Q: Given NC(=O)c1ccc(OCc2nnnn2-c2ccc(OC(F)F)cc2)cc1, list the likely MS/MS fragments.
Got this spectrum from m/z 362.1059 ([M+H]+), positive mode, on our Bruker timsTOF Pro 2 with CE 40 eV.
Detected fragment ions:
**abundant, 30-100%** 147.0559 / 121.0287 [C7H5O2+] / 197.0533 / 198.0604
**less abundant, 5-30%** 103.0183 [C7H3O+] / 120.0445 [C7H6NO+] / 107.0496 [C7H7O+] / 150.0557
CCS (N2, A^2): 192.5
